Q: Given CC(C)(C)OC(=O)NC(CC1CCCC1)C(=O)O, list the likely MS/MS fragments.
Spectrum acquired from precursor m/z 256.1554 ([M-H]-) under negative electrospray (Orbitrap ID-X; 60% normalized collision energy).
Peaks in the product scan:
108.081 1.00
41.998 0.79
139.076 0.08
106.066 0.03
